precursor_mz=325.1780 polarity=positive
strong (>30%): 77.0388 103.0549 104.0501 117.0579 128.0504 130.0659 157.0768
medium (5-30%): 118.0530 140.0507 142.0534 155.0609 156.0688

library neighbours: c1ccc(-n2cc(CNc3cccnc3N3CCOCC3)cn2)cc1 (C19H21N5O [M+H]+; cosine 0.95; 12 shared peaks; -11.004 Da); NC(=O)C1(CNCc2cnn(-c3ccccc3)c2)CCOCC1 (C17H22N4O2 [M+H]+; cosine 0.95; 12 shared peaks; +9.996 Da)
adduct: [M+H]+
candidate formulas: C15H25N4O2P (-2.4 ppm), C17H20N6O (+2.7 ppm), C22H22F2 (+5.4 ppm), C16H27F3OS (-8.5 ppm); 35 CHNOPSFCl formulas within 10 ppm
formula: C17H20N6O
fragments: 157.0768 C10H9N2+, 128.0504 C9H6N+, 77.0388 C6H5+
smiles: COC1CN(Cc2cnn(-c3ccccc3)c2)CC1c1c[nH]nn1
name: 4-[(3S,4S)-4-methoxy-1-[(1-phenyl-1H-pyrazol-4-yl)methyl]pyrrolidin-3-yl]-1H-1,2,3-triazole
instrument: Bruker timsTOF Pro 2
collision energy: 60 eV
ccs: 182.6
